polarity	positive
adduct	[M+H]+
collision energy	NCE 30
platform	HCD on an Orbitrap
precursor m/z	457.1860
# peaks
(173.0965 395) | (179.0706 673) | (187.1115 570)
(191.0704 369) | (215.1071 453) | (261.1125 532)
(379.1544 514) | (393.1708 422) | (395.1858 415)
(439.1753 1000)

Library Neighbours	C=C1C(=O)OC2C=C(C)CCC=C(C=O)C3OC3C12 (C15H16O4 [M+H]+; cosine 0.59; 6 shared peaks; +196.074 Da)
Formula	C25H28O8
Smiles	C=C1C2(C)CC3C4(C)OC(C5OC56C4=CC(=O)OC6(C)C)C3(C)C13C(=O)OC(C)C3(O)C2=O
